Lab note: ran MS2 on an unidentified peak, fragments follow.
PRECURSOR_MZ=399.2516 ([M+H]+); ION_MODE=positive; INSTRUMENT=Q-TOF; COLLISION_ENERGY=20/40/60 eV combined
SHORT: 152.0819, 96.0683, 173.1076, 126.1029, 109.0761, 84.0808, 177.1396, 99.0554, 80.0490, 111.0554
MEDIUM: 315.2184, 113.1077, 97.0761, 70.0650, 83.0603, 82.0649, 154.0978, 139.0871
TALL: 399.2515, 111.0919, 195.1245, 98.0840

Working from [M+H]+: M = 399.2516 - 1.0073 = 398.2443 Da.
55 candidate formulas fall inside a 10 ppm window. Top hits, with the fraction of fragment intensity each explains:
C18H31FN6O3 +0.4 ppm, 87%
C19H35N4O3P -0.9 ppm, 87%
C21H30N6O2 +3.3 ppm, 97%
C21H38N2OS2 +4.4 ppm, 92%
C16H31ClN10 +5.4 ppm, 91%
Peak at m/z 154.0978: consistent with C7H12N3O+ from C21H30N6O2, impossible for C21H38N2OS2.
Given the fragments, C21H30N6O2 is the most plausible formula (+3.3 ppm; RDBE 10).
Candidate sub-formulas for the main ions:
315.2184 C18H27N4O+, loss of C3H4N2O
195.1245 C9H15N4O+, loss of C12H16N2O
113.1077 C6H13N2+, loss of C15H18N4O2
111.0919 C6H11N2+, loss of C15H20N4O2
98.0840 C5H10N2+, loss of C16H21N4O2
97.0761 C5H9N2+, loss of C16H22N4O2
83.0603 C4H7N2+, loss of C17H24N4O2
82.0649 C5H8N+, loss of C16H23N5O2
70.0650 C4H8N+, loss of C17H23N5O2
Matched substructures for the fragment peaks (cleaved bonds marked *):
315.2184 *CN1CCN(CC(=O)N2CCN(c3cccc(C)c3)CC2)CC1
195.1245 *CN1CCN(Cc2nc(C)no2)CC1
113.1077 *CN1CCN(C*)CC1
111.0919 *CN1CCN(C*)CC1
These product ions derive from Cc1cccc(N2CCN(C(=O)CN3CCN(Cc4nc(C)no4)CC3)CC2)c1, molecular formula C21H30N6O2.
